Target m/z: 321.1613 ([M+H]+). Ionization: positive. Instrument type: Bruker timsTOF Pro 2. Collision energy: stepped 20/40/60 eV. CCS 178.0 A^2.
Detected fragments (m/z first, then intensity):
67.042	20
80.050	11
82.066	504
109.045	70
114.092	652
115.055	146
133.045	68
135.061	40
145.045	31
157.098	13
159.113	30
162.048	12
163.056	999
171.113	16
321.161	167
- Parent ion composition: C17H22FN2O3+
- What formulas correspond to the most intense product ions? 163.056 C10H8FO+, 115.055 C9H7+, 114.092 C6H12NO+, 109.045 C7H6F+, 82.066 C5H8N+
- Formula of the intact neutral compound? C17H21FN2O3
- Sum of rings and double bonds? 8
- Which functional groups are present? amide, methoxy, tertiary amine, benzene ring, pyrrolidine, furan, aryl fluoride
- Which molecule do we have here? (2S,4S)-N-[(5-fluoro-3-methyl-1-benzofuran-2-yl)methyl]-4-methoxy-1-methylpyrrolidine-2-carboxamide
- SMILES: COC1CC(C(=O)NCc2oc3ccc(F)cc3c2C)N(C)C1
